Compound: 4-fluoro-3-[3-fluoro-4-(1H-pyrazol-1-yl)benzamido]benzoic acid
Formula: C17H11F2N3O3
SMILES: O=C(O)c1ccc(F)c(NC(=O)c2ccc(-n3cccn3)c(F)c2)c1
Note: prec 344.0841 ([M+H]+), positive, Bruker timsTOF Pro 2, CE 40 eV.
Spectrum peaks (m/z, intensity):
- 154.0302  64
- 161.0516  88
- 189.0463  999
- 278.0724  104
- 306.0674  92
- 326.0737  247
CCS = 168.3
